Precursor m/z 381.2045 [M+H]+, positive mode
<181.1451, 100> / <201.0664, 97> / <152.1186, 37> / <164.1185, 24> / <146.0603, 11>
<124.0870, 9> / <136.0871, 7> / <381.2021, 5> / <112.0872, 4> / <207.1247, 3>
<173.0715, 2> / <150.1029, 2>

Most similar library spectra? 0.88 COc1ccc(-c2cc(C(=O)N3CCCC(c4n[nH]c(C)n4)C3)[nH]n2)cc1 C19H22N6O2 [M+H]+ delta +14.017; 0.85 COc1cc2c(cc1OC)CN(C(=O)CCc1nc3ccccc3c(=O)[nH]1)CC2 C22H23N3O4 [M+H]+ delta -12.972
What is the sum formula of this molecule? C20H24N6O2
Elucidated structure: CCn1cnnc1C1CCCN(C(=O)c2cc(-c3ccc(OC)cc3)n[nH]2)C1
Instrument: Bruker timsTOF Pro 2
Which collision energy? 40 eV
CCS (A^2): 199.4
